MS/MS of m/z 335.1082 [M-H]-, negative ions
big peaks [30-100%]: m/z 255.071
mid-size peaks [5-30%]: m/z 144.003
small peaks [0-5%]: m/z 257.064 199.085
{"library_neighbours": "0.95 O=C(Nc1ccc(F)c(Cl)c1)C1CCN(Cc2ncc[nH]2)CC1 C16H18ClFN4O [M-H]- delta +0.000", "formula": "C16H18ClFN4O", "fragments": "255.071 C12H13ClFN2O-; 144.003 C6H4ClFN-", "smiles": "O=C(Nc1ccc(F)c(Cl)c1)C1CCN(Cc2c[nH]cn2)CC1", "instrument": "Bruker timsTOF Pro 2", "collision_energy": "stepped 20/40/60 eV", "ccs": "177.2"}
